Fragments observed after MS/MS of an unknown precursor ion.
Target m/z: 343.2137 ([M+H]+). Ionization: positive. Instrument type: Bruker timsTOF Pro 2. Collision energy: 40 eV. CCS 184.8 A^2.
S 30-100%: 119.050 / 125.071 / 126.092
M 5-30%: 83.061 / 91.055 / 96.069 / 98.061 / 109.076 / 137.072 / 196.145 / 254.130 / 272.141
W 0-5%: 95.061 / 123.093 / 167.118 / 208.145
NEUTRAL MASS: 342.2056
FRAGMENTS: 126.092 C7H12NO+, 125.071 C6H9N2O+, 119.050 C8H7O+
FORMULA: C19H26N4O2
GROUPS: amide, tertiary amine, benzene ring, morpholine, imidazole
SMILES: CCN1CCOC(CNC(=O)c2cccc(C)c2)C1c1cncn1C
NAME: N-{[(2S,3S)-4-ethyl-3-(1-methyl-1H-imidazol-5-yl)morpholin-2-yl]methyl}-3-methylbenzamide
